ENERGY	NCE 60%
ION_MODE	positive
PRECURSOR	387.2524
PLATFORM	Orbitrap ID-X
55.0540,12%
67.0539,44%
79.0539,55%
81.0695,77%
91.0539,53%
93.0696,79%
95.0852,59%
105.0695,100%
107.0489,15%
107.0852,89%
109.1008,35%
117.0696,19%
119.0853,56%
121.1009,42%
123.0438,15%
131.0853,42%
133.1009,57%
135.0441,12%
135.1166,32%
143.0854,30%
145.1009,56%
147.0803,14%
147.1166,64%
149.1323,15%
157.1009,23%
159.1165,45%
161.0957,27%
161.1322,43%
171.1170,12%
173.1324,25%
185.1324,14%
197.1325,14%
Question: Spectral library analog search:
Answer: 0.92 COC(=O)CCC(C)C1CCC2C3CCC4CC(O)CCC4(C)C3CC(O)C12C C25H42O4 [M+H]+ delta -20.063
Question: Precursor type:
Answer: [M+H]+
Question: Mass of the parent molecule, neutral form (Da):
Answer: 386.2457
Question: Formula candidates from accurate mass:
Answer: C24H34O4 (-1.5 ppm), C15H33F3N6S (+3.0 ppm), C19H37F3O2S (-3.9 ppm), C17H31F5N4 (-4.6 ppm), C25H30N4 (-5.0 ppm); 21 CHNOPSFCl formulas within 5 ppm
Question: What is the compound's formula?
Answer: C24H34O4
Question: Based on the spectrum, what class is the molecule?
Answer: Steroid lactones
Question: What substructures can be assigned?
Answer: alcohol; steroid-type tetracycle
Question: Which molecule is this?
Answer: bufalin
Question: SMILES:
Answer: CC12CCC(O)CC1CCC1C2CCC2(C)C(c3ccc(=O)oc3)CCC12O
Question: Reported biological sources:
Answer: Bufo bufo, Bufo gargarizans, Bufo bankorensis
